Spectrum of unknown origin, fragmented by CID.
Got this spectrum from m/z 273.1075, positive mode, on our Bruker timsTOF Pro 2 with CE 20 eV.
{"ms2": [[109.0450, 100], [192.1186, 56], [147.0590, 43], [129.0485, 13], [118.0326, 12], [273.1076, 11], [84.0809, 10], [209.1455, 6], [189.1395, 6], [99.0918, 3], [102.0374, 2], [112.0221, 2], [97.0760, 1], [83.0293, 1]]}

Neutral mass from [M+H]+: 273.1075 - 1.0073 = 272.1002 Da.
Note: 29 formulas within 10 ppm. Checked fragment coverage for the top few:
C10H11F3N6 +1.8 ppm, 67%
C12H17FN2O2S +2.7 ppm, 100%
C12H20N2OS2 -5.4 ppm, 76%
C15H16N2OS +6.9 ppm, 76%
C7H20N4O3S2 +9.3 ppm, 92%
With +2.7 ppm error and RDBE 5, C12H17FN2O2S fits the fragments better than the alternatives.
Observed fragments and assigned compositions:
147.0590 C5H11N2OS+, loss of C7H7FO
129.0485 C5H9N2S+, loss of C7H9FO2
118.0326 C4H8NOS+, loss of C8H10FNO
109.0450 C7H6F+, loss of C5H12N2O2S; fluorobenzyl
99.0918 C5H11N2+, loss of C7H7FO2S
84.0809 C5H10N+, loss of C7H8FNO2S; tetrahydropyridinium (piperidine type)
Give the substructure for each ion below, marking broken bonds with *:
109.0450 *Cc1ccc(F)cc1
99.0918 *N1CCCC(N)C1
The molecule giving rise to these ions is NC1CCCN(S(=O)(=O)Cc2ccc(F)cc2)C1 (C12H17FN2O2S).
